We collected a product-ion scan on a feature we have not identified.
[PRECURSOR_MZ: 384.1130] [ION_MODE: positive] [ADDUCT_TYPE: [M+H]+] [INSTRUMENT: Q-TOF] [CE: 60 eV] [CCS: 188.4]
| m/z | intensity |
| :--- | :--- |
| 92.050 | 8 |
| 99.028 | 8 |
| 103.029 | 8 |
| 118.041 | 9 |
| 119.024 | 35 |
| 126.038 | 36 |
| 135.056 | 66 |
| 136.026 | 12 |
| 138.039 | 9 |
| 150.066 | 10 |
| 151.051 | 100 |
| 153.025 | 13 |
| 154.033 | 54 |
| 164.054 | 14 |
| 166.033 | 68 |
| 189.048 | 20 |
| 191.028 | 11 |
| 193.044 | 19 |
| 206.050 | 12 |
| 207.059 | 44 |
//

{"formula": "C18H17N5O3S", "smiles": "COc1cc(-c2noc(CCc3nc(=O)c4c(C)c(C)sc4[nH]3)n2)ccn1"}
